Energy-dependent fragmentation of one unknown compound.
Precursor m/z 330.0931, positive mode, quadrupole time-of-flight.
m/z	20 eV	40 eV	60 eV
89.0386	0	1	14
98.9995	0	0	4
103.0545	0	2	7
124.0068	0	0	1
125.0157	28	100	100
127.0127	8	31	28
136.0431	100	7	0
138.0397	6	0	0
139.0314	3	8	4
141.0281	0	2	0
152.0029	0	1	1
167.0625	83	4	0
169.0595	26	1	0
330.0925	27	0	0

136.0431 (C4H10NO2S+) dominates at low energy and 125.0157 (C7H6Cl+) at high energy.
Q: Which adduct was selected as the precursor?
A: [M+H]+
Q: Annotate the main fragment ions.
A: 167.0625 C10H12Cl+, 136.0431 C4H10NO2S+, 125.0157 C7H6Cl+, 89.0386 C7H5+
Q: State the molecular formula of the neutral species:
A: C15H20ClNO3S
Q: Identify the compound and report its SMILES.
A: C(C(=O)N1CC(S(C)(=O)=O)C1)(c1cccc(Cl)c1)C(C)C
